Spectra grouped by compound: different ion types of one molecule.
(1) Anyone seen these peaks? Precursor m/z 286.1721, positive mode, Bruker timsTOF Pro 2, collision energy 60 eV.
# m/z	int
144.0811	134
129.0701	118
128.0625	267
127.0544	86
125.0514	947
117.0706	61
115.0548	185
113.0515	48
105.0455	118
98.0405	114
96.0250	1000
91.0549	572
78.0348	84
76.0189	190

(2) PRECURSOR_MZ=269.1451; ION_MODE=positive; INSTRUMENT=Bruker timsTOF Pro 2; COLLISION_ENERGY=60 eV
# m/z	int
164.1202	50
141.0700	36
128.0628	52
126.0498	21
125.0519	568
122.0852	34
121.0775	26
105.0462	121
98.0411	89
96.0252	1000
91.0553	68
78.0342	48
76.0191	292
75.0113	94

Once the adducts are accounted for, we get 285.1648 from 286.1721 as [M+H]+; 285.1644 from 269.1451 as [M+H-NH3]+.
formula	C17H20FN3
fragments	from the [M+H]+ precursor, 125.0514 C6H6FN2+, 115.0548 C9H7+, 96.0250 C5H3FN+, 91.0549 C7H7+, 76.0189 C5H2N+
smiles	NCC1(c2ccccc2)CCN(c2ncccc2F)CC1
